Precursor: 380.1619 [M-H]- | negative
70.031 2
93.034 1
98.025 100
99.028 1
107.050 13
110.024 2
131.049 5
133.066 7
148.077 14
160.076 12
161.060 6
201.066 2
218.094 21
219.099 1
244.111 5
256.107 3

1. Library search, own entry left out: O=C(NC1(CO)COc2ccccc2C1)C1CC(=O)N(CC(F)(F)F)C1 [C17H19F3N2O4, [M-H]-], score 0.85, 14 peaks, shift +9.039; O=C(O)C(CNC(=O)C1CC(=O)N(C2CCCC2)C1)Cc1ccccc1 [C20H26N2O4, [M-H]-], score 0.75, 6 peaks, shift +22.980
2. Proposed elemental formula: C21H23N3O4
3. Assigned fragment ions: 218.094 C11H12N3O2-, 161.060 C10H9O2-, 160.076 C10H10NO-, 148.077 C9H10NO-, 133.066 C9H9O-, 131.049 C9H7O-, 107.050 C7H7O-, 98.025 C4H4NO2-
4. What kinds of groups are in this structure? amide, lactam, alcohol, benzene ring, pyridine
5. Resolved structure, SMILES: O1CC(CO)(NC(=O)C2CC(=O)N(Cc3ccccn3)C2)Cc2ccccc21
6. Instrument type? Bruker timsTOF Pro 2
7. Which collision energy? 40 eV
8. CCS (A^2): 192.9
